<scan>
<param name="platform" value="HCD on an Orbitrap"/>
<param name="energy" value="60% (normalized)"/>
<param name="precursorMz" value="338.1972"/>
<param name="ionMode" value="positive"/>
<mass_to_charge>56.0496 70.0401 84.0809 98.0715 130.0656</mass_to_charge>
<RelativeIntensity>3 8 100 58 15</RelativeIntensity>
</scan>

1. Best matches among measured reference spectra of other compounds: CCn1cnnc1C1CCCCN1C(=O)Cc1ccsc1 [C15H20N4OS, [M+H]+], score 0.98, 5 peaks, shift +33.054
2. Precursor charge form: [M+H]+
3. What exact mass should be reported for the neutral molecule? 337.1903
4. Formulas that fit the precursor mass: C15H28FNO6 (-0.4 ppm), C11H27N7O3S (+0.9 ppm), C19H23N5O (-1.0 ppm), C16H29F2NO2S (+3.6 ppm), C16H24FN5O2 (-4.4 ppm); 11 CHNOPSFCl formulas within 5 ppm
5. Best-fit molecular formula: C19H23N5O
6. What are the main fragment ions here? 130.0656 C9H8N+, 98.0715 C4H8N3+, 84.0809 C5H10N+, 70.0401 C2H4N3+
7. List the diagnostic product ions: 130.0656 = indolylmethyl (quinolinium), 84.0809 = tetrahydropyridinium (piperidine type)
8. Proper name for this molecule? 1-[2-(4-ETHYL-4H-1,2,4-TRIAZOL-3-YL)PIPERIDIN-1-YL]-2-(1H-INDOL-3-YL)ETHAN-1-ONE
9. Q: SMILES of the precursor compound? CCn1cnnc1C1CCCCN1C(=O)Cc1c[nH]c2ccccc12
